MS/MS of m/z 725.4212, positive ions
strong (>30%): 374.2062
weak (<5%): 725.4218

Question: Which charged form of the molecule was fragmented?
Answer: [2M+Na]+
Question: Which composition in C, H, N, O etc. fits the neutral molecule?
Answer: C18H29N3O4
Question: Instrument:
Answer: Bruker timsTOF Pro 2
Question: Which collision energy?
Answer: stepped 20/40/60 eV
Question: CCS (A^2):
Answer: 262.2
